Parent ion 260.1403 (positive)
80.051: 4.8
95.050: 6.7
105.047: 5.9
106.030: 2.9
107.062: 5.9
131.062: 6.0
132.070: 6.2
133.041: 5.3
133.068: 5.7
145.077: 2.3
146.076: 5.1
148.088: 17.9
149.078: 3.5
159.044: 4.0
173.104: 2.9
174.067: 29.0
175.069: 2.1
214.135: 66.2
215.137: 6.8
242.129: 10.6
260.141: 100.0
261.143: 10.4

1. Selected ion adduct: [M+H]+
2. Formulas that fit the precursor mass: C12H22NO3P (-2.7 ppm), C14H17N3O2 (+3.7 ppm), C11H21ClF3N (+6.0 ppm), C11H21N3O2S (-9.4 ppm); 13 CHNOPSFCl formulas within 10 ppm
3. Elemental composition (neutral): C14H17N3O2
4. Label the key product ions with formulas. 242.129 C14H16N3O+; 214.135 C13H16N3+; 174.067 C9H8N3O+; 148.088 C8H10N3+; 132.070 C8H8N2+; 131.062 C8H7N2+; 95.050 C6H7O+; 80.051 C5H6N+
5. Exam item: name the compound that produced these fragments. 1-hydroxy-N-(3-methyl-1H-indazol-6-yl)cyclopentane-1-carboxamide
6. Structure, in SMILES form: Cc1n[nH]c2cc(NC(=O)C3(O)CCCC3)ccc12
7. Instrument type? Bruker timsTOF Pro 2
8. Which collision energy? stepped 20/40/60 eV
9. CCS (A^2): 167.9
